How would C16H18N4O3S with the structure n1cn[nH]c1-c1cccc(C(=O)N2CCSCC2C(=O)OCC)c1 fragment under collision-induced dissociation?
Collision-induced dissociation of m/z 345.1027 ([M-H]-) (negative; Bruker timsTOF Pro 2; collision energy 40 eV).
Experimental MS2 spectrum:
Ion m/z | Relative | label
285.1007 | 14 | C14H13N4O3-
241.1135 | 8 | 
241.1057 | 5 | 
229.0539 | 9 | C11H9N4S-
226.0865 | 51 | C14H12NO2-
214.0736 | 4 | 
213.0782 | 100 | C11H9N4O-
213.0360 | 5 | 
211.0624 | 42 | C11H7N4O-
197.0477 | 32 | C10H5N4O-
187.0631 | 4 | C9H7N4O-
186.0697 | 11 | 
184.0550 | 4 | 
172.0882 | 67 | 
169.0506 | 22 | C9H5N4-
144.0565 | 31 | C8H6N3-
